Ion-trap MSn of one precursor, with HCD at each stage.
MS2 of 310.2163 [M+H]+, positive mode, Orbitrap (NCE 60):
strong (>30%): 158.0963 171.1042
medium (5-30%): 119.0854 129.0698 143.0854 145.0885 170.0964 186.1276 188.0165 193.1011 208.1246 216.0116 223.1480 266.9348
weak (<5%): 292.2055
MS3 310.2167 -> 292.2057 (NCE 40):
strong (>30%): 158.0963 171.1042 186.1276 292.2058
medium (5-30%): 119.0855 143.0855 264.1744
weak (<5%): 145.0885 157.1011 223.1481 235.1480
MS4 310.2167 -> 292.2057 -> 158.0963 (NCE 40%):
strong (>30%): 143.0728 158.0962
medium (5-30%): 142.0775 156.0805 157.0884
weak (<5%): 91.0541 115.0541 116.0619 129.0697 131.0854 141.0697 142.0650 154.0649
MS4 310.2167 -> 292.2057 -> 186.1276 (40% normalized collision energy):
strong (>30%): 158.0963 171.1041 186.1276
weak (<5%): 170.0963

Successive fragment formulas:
C21H28NO+ -(H2O)-> C21H26N+ -(C10H14)-> C11H12N+
C21H28NO+ -(H2O)-> C21H26N+ -(C8H10)-> C13H16N+
Formula	C21H27NO
Smiles	Cc1cc(C)cc(C(O)(c2cc(C)cc(C)c2)C2CCCN2)c1
